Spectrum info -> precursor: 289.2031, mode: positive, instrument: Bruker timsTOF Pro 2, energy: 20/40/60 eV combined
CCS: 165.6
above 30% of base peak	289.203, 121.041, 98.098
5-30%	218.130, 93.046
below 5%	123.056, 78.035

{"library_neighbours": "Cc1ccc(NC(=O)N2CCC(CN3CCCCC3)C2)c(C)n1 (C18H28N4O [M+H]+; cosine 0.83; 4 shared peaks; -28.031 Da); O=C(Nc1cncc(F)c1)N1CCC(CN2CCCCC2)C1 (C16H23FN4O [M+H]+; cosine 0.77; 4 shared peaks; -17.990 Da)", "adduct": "[M+H]+", "formula": "C16H24N4O", "fragments": "218.130 C12H16N3O+; 121.041 C6H5N2O+; 98.098 C6H12N+; 93.046 C5H5N2+", "neutral_losses": "C4H9N (pyrrolidine) to 218.130", "smiles": "Nc1ccncc1C(=O)N1CCCC(N2CCCC2)CC1", "name": "3-[4-(pyrrolidin-1-yl)azepane-1-carbonyl]pyridin-4-amine"}
